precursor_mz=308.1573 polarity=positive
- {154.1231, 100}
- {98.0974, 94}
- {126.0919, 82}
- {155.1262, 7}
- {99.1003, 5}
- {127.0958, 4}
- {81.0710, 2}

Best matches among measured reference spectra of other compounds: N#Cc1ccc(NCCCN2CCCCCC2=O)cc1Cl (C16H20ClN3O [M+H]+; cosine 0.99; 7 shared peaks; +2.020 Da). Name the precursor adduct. [M+H]+. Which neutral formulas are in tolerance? C16H19F2N3O (+1.3 ppm), C13H26ClN3OS (+4.9 ppm), C13H23F2N3OS (-9.7 ppm); 21 CHNOPSFCl formulas within 10 ppm. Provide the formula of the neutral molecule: C16H19F2N3O. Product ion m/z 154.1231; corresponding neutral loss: C7H4F2N2. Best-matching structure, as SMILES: N#Cc1cc(F)c(NCCCN2CCCCCC2=O)c(F)c1. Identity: 3,5-difluoro-4-{[3-(2-oxoazepan-1-yl)propyl]amino}benzonitrile. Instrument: Bruker timsTOF Pro 2. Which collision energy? 40 eV. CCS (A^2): 171.9.
